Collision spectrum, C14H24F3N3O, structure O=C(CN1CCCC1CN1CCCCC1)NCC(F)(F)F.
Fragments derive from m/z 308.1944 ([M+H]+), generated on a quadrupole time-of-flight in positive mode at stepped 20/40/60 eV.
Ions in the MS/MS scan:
68.050 (4), 81.058 (3),
82.065 (2), 83.073 (3),
84.081 (3), 96.081 (78),
112.037 (7), 112.076 (3),
124.076 (2), 169.059 (14),
223.106 (77), 308.195 (100)
